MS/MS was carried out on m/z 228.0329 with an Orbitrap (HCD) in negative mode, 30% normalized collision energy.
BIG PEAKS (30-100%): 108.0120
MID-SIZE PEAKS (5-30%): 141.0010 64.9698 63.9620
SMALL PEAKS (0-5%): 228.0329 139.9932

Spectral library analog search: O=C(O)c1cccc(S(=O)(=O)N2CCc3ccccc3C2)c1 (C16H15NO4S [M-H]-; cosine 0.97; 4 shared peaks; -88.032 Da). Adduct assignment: [M-H]-. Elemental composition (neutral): C9H11NO4S. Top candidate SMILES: CN(C)S(=O)(=O)c1cccc(C(=O)O)c1.
